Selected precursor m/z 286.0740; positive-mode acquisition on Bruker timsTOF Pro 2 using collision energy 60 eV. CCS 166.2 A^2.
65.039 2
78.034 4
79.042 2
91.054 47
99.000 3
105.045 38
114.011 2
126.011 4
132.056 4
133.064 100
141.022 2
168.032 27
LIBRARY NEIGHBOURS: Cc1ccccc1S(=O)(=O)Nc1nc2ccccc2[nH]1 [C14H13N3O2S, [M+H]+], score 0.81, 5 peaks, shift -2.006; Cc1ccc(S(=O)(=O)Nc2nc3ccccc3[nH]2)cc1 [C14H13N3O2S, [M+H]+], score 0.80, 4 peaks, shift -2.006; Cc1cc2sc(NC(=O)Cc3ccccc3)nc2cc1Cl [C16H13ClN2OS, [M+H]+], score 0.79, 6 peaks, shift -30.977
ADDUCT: [M+H]+
FORMULA: C15H12ClN3O
DIAGNOSTIC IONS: 91.054 = benzyl/tropylium
SMILES: O=C(Cc1ccccc1)Nc1nc2c(Cl)cccc2[nH]1
